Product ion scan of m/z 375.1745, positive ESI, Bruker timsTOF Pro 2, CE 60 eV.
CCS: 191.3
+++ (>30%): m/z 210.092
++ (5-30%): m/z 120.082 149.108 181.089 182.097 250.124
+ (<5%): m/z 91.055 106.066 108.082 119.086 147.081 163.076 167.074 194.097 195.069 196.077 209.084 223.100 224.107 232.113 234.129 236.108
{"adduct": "[M+H]+", "formula": "C20H26N2O3S", "groups": "tertiary amine; aniline nitrogen; sulfonamide; benzene ring", "smiles": "Cc1ccc(NS(=O)(=O)c2ccc3c(c2)CC(C)(C)O3)c(CN(C)C)c1"}
